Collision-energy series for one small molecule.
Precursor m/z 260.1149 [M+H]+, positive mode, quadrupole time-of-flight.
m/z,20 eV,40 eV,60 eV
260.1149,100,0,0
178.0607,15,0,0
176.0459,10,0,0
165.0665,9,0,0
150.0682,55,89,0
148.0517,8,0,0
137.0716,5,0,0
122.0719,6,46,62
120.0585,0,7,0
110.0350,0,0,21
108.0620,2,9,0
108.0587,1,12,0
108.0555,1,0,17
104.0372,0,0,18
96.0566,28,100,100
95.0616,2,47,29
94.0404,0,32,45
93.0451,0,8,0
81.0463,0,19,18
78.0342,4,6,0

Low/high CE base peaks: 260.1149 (C12H14N5O2+) / 96.0566 (C4H6N3+).
{"fragments": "178.0607 C8H8N3O2+; 122.0719 C6H8N3+; 110.0350 C4H4N3O+; 108.0555 C5H6N3+; 104.0372 C6H4N2+; 96.0566 C4H6N3+; 95.0616 C5H7N2+; 94.0404 C4H4N3+", "formula": "C12H13N5O2", "smiles": "O=C1CC(c2nc(C3CC3)no2)CN1c1cn[nH]c1"}
